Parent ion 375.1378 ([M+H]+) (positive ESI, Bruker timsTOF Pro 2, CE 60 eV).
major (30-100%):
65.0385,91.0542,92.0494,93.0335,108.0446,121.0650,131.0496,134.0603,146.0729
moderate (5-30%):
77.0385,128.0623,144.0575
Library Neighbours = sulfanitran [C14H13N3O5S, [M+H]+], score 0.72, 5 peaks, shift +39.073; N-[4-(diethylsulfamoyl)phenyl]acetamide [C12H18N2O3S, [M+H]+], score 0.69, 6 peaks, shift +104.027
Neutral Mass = 374.1300
Formula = C19H22N2O4S
Precursor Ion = C19H23N2O4S+
Fragments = 146.0729 C10H10O+, 134.0603 C8H8NO+, 131.0496 C9H7O+, 121.0650 C8H9O+, 93.0335 C6H5O+, 92.0494 C6H6N+, 91.0542 C7H7+, 65.0385 C5H5+
Diagnostic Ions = 91.0542 = benzyl/tropylium, 77.0385 = phenyl
Name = N-(4-{[3-(4-methoxyphenyl)pyrrolidin-1-yl]sulfonyl}phenyl)acetamide
Smiles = COc1ccc(C2CCN(S(=O)(=O)c3ccc(NC(C)=O)cc3)C2)cc1
